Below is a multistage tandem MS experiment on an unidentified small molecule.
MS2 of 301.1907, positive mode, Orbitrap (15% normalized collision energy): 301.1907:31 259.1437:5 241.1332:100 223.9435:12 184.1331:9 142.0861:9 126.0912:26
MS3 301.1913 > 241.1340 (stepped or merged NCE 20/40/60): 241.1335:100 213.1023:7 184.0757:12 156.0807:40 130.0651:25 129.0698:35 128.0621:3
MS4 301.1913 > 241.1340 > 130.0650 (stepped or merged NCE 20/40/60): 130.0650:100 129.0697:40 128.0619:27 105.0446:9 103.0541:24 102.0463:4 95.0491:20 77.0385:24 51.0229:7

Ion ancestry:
C18H25N2O2+ -(C3H8O)-> C15H17N2O+ -(C6H9NO)-> C9H8N+
Precursor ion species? [M+H]+. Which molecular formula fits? C18H24N2O2. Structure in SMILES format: CC(C)OCCCN1C(=O)CCC1c1c[nH]c2ccccc12.
